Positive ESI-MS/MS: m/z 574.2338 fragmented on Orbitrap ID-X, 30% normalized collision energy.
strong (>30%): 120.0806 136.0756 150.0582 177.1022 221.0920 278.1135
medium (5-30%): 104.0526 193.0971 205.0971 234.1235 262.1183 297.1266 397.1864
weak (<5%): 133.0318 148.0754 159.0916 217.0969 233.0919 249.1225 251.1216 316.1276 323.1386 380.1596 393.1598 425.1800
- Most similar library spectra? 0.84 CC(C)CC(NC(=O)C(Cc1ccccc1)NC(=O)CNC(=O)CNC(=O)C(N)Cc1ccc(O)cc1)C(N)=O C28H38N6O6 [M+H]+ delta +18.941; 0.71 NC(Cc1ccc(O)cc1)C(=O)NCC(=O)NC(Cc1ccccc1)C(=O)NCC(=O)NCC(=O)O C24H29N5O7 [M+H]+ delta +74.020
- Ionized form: [M+H]+
- Based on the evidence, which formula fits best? C27H35N5O7S
- Ion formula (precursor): C27H36N5O7S+
- Main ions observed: 297.1266 C14H21N2O3S+; 278.1135 C13H16N3O4+; 221.0920 C11H13N2O3+; 205.0971 C11H13N2O2+; 177.1022 C10H13N2O+; 150.0582 C5H12NO2S+; 136.0756 C8H10NO+; 120.0806 C8H10N+
- Which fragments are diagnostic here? 136.0756 = tyrosine immonium, 120.0806 = phenylalanine immonium
- What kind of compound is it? Organic acids and derivatives > Carboxylic acids and derivatives > Amino acids, peptides, and analogues
- Compound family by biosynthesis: Amino acids and Peptides; Small peptides
- Enter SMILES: CSCCC(NC(=O)C(Cc1ccccc1)NC(=O)CNC(=O)CNC(=O)C(N)Cc1ccc(O)cc1)C(=O)O
- What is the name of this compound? MET-enkephalin
